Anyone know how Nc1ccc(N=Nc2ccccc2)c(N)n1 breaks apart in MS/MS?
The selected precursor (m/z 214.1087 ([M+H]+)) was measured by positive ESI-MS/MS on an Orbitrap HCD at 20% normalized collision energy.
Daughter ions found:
strong (>30%): 214.1090
medium (5-30%): 95.0489 122.0586
weak (<5%): 77.0384 93.0571 108.0555 197.0824 198.0902
